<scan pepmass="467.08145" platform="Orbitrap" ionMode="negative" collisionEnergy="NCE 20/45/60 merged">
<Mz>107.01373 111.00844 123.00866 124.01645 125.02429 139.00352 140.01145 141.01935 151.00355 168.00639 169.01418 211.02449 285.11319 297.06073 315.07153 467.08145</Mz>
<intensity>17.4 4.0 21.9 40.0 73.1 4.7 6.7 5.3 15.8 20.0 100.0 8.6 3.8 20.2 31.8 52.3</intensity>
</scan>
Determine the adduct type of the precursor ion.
[M-H]-
What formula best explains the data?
C20H20O13
Compound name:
Ginnalin a
Annotated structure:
O=C(OCC1OCC(OC(=O)c2cc(O)c(O)c(O)c2)C(O)C1O)c1cc(O)c(O)c(O)c1
Commonly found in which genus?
Acer
